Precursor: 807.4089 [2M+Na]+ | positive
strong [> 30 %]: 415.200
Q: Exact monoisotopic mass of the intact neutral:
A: 392.2100
Q: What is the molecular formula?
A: C24H28N2O3
Q: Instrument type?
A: Bruker timsTOF Pro 2
Q: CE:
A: 40 eV
Q: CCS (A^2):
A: 280.0
